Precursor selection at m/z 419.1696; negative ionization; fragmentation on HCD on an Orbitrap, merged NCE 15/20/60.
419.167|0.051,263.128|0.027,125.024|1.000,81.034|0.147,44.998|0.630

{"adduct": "[M+HCOO]-", "formula": "C21H26O6", "fragments": "125.024 C6H5O3-; 81.034 C5H5O-; 44.998 CHO2-", "np_class": "Terpenoids > Sesquiterpenoids > Drimane sesquiterpenoids", "name": "Ustusolate e", "smiles": "CC1(C)CCCC2(C)C1C(OC(=O)C=CC=CC=O)C=C1COC(=O)C12O", "main_genus": "Aspergillus"}
